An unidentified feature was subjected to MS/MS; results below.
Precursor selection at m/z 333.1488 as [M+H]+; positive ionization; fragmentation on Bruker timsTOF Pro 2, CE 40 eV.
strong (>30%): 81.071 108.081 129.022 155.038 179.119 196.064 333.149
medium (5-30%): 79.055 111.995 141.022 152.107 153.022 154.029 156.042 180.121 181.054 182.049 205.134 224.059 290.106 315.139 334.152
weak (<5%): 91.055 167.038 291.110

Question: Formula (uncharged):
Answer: C17H21ClN4O
Question: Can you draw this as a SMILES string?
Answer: N#CC1(C(=O)N2CCN(c3ccc(Cl)cn3)CC2)CCCCC1
Question: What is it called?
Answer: 1-[4-(5-chloropyridin-2-yl)piperazine-1-carbonyl]cyclohexane-1-carbonitrile
